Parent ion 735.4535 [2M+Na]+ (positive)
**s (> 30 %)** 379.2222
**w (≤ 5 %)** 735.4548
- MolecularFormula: C19H28N6O
- Formula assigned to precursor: C38H56N12NaO2+
- Which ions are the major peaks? 379.2222 C19H28N6NaO+
- Instrument: Bruker timsTOF Pro 2
- Which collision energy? 20/40/60 eV combined
- Collision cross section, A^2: 269.2
